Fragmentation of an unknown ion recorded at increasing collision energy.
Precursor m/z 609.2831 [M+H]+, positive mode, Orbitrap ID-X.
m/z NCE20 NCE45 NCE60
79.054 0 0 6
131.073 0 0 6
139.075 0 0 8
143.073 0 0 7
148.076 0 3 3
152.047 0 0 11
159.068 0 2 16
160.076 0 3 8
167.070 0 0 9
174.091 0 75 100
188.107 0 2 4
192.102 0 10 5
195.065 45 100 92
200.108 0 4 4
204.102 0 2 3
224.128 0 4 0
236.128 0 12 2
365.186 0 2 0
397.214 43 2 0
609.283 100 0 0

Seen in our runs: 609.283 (C33H41N2O9+) tops the low-energy scan, 174.091 (C11H12NO+) tops the high-energy scan.
FRAGMENTS: 397.214 C23H29N2O4+; 236.128 C13H18NO3+; 195.065 C10H11O4+; 174.091 C11H12NO+; 159.068 C10H9NO+; 152.047 C8H8O3+
FORMULA: C33H40N2O9
CLASS: Alkaloids and derivatives > Yohimbine alkaloids
NAME: reserpine
SMILES: COC(=O)C1C2CC3c4[nH]c5cc(OC)ccc5c4CCN3CC2CC(OC(=O)c2cc(OC)c(OC)c(OC)c2)C1OC
MAIN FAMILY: Apocynaceae
